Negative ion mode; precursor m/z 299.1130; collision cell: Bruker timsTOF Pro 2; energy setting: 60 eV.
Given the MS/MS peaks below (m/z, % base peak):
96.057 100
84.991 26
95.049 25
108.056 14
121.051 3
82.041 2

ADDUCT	[M-H]-
NEUTRAL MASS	300.1198
PRECURSOR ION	C13H14F3N4O-
FRAGMENTS	121.051 C5H5N4-; 108.056 C5H6N3-; 96.057 C4H6N3-; 95.049 C6H7O-; 84.991 CF3O-
FORMULA	C13H15F3N4O
RDBE	7
NAME	[2-(5-methyl-1H-1,2,4-triazol-3-yl)ethyl]({[3-(trifluoromethoxy)phenyl]methyl})amine
SMILES	Cc1nc(CCNCc2cccc(OC(F)(F)F)c2)n[nH]1
